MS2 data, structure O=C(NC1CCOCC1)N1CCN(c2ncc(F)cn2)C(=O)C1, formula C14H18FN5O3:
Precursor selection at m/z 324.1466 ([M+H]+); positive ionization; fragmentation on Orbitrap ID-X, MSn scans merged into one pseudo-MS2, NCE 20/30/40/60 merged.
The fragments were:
44.0495 4 C2H6N+
56.0494 9 C3H6N+
60.0244 3
86.0400 5
87.0352 8
98.0400 13
99.0352 5 C4H4FN2+
99.0546 3
113.0509 12
114.0461 16 C4H5FN3+
115.0301 11
126.0461 5 C5H5FN3+
138.0462 5 C6H5FN3+
140.0617 100 C6H7FN3+
169.0885 69 C7H10FN4+
171.1128 9 C8H15N2O2+
195.0677 13 C8H8FN4O+
197.0834 10 C8H10FN4O+
223.0630 5 C9H8FN4O2+
324.1468 8 C14H19FN5O3+
